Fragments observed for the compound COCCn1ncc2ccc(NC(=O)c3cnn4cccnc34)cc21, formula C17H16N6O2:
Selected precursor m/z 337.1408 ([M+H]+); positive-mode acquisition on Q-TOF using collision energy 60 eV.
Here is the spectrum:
+++ [>30%]: 118.040 [C6H4N3+], 146.035 [C7H4N3O+] | ++ [5-30%]: 91.029 | + [<5%]: 64.018, 66.034
